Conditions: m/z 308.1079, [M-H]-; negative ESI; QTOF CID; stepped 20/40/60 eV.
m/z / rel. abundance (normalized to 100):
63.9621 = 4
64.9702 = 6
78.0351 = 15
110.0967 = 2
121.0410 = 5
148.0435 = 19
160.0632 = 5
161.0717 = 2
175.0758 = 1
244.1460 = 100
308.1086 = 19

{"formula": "C14H19N3O3S", "groups": "amide, sulfonamide, pyridine", "smiles": "O=C(c1cccnc1)N1CC(S(=O)(=O)NC2CCCC2)C1"}
